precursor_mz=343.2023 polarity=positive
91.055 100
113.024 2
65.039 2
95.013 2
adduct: [M+H]+
formula: C20H26N2O3
fragments: 91.055 C7H7+
rdbe: 9
smiles: C1CC1(C(=O)OCC)C(=O)N1CC2CN(Cc3ccccc3)CC2C1
name: ethyl 1-[(3aR,6aS)-5-benzyl-octahydropyrrolo[3,4-c]pyrrole-2-carbonyl]cyclopropane-1-carboxylate
instrument: Bruker timsTOF Pro 2
collision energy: 60 eV
ccs: 184.6
